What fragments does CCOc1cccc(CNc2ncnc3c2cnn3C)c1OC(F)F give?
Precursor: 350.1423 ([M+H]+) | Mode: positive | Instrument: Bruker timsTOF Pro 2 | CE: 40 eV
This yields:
```text
310.130|109 <C16H16N5O2+>
282.098|34 <C14H12N5O2+>
281.091|37 <C14H11N5O2+>
254.104|69 <C13H12N5O+>
253.097|42
180.069|180
173.041|61 <C8H7F2O2+>
160.062|81 <C7H6N5+>
153.035|1000 <C8H6FO2+>
151.076|535 <C9H11O2+>
133.051|398 <C6H5N4+>
125.040|82 <C7H6FO+>
123.081|38
123.045|905
107.050|38 <C7H7O+>
105.070|82 <C8H9+>
105.034|51 <C7H5O+>
97.045|39
95.049|76
77.039|57 <C6H5+>
```
Collision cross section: 177.1
